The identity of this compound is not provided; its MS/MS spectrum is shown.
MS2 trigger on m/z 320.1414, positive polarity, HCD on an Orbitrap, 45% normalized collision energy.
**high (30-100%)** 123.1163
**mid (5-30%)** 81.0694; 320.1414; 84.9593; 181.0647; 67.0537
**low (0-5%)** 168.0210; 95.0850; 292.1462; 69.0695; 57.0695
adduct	[M+H]+
precursor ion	C18H23ClNO2+
diagnostic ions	57.0695 = butyl cation
formula	C18H22ClNO2
rdbe	8
groups	amide; ketone; benzene ring; aryl chloride
smiles	Clc1cccc(NC(=O)C23CCC(C)(C(=O)C2)C3(C)C)c1C
